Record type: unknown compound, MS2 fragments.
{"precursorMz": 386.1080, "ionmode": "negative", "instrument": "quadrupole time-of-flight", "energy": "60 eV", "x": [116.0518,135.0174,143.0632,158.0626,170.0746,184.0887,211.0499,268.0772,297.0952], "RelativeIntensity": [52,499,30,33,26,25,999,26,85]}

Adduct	[M+HCOO]-
Neutral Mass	341.1100
Precursor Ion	C15H15F3N5O4-
Fragments	211.0499 C10H6F3N2-; 135.0174 C4H2F3N2-
Formula	C14H14F3N5O2
Rdbe	9
Groups	amide, urea, benzene ring, pyrazole, trifluoromethyl
Smiles	NC(=O)NCC(=O)NCc1ccc(-n2ccc(C(F)(F)F)n2)cc1
Name	2-(carbamoylamino)-N-({4-[3-(trifluoromethyl)-1H-pyrazol-1-yl]phenyl}methyl)acetamide
